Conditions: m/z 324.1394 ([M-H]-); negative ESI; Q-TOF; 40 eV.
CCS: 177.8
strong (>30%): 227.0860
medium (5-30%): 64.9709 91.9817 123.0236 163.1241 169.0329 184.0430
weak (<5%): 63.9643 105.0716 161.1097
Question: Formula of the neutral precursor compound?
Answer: C15H23N3O3S
Question: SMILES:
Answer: Cc1ccc(C)c(S(=O)(=O)NCCNC(=O)NCC2CC2)c1
